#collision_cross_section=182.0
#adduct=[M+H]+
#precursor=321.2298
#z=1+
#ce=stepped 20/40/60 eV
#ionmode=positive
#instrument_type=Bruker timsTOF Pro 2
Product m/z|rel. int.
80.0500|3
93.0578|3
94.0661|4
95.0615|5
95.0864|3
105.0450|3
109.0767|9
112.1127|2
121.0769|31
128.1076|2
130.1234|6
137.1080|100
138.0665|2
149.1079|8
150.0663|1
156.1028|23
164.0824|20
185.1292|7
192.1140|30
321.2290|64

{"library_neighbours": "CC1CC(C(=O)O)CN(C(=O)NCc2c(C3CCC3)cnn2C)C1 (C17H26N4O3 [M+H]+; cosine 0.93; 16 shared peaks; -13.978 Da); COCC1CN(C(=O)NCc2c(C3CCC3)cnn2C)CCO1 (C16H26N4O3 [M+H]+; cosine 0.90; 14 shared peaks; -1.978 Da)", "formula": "C17H28N4O2", "fragments": "192.1140 C10H14N3O+, 185.1292 C9H17N2O2+, 164.0824 C8H10N3O+, 156.1028 C8H14NO2+, 149.1079 C9H13N2+, 137.1080 C8H13N2+, 121.0769 C7H9N2+, 109.0767 C6H9N2+", "smiles": "CC1CN(C(=O)NCc2c(C3CCC3)cnn2C)CC1(C)CO"}
